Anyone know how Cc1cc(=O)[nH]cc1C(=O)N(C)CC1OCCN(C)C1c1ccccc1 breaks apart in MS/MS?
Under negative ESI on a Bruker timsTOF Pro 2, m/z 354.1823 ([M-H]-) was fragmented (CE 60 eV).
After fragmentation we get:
107.038 (1.000) <C6H5NO-> | 135.033 (0.075) <C7H5NO2-> | 136.042 (0.091) <C7H6NO2-> | 149.049 (0.119) <C8H7NO2-> | 163.053 (0.130) <C8H7N2O2-> | 164.073 (0.079) <C9H10NO2-> | 177.067 (0.924) <C9H9N2O2-> | 189.068 (0.083) <C10H9N2O2->
Ion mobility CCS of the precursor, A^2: 185.4
